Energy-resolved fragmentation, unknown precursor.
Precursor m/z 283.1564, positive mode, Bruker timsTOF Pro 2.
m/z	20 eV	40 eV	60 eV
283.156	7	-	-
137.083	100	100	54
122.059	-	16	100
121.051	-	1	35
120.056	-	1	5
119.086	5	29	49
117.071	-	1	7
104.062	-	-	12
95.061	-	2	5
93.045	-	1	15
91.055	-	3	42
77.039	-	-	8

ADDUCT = [M+H]+
FRAGMENTS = 137.083 C6H9N4+, 121.051 C5H5N4+, 119.086 C9H11+, 104.062 C8H8+, 93.045 C5H5N2+, 91.055 C7H7+
FORMULA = C16H18N4O
SMILES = Cc1ccc(CC(=O)Nc2c(C#N)c(C)nn2C)cc1C
